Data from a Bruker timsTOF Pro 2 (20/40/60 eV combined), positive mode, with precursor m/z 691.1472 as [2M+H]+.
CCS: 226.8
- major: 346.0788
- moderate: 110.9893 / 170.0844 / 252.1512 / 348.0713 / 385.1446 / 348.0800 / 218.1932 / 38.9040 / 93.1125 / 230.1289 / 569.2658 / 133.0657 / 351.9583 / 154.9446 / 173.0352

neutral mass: 345.0703
formula: C17H16ClN3OS
smiles: c1sccc1C(=O)N1CCCN(c2ccc(C#N)c(Cl)c2)CC1
